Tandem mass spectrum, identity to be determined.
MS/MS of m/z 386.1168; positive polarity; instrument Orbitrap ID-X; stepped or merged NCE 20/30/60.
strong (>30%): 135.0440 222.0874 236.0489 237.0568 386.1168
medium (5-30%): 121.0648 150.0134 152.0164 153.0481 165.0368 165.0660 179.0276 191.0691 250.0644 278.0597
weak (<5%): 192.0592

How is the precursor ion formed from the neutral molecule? [M+H]+. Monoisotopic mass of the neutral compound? 385.1096. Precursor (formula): C19H20N3O4S+. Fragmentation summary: 250.0644 C11H12N3O2S+; 236.0489 C10H10N3O2S+; 165.0368 C9H9OS+; 135.0440 C8H7O2+; 121.0648 C8H9O+. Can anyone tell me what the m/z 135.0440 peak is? C8H7O2+. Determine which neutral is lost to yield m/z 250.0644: C8H8O2. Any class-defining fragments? 135.0440 = methylenedioxybenzyl or methoxybenzoyl. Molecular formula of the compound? C19H19N3O4S. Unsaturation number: 12. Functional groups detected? ketone; methoxy; thioether; benzene ring; pyridine; pyrimidine. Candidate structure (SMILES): COc1ccc(C(=O)CSc2c(C)cnc3c2c(=O)n(C)c(=O)n3C)cc1.
